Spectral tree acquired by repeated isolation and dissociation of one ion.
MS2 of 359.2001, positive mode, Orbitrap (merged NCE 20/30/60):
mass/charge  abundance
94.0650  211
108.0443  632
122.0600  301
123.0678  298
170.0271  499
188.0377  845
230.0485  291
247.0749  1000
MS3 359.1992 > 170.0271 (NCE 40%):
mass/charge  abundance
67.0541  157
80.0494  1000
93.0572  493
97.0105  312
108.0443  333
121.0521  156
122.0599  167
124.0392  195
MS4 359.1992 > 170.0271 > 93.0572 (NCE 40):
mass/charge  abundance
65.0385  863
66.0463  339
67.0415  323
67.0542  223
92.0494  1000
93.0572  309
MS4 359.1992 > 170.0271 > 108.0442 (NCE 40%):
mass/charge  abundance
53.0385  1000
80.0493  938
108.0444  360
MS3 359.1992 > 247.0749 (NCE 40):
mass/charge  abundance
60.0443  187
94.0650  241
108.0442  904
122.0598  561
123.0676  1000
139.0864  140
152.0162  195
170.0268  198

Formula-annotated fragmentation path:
C17H31N2O4S+ -(C10H23NO2)-> C7H8NO2S+ -(CHO2S)-> C6H7N+
C17H31N2O4S+ -(C10H23NO2)-> C7H8NO2S+ -(CH2OS)-> C6H6NO+
C17H31N2O4S+ -(C8H16)-> C9H15N2O4S+
Question: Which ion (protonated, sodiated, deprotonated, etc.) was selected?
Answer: [M+H]+
Question: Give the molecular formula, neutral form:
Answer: C17H30N2O4S
Question: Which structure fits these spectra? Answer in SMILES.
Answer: CC(=O)N1CC2(C1)C(C(=O)NC(C)(C)CC(C)(C)C)CCS2(=O)=O
